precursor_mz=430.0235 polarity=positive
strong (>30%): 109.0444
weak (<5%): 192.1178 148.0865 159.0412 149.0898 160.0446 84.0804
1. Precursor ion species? [M+H]+
2. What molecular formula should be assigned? C16H17BrFN3O3S
3. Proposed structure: O=S(=O)(Cc1ccc(F)cc1)N1CCCC(Oc2ncc(Br)cn2)C1
4. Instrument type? Orbitrap ID-X
5. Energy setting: NCE 60
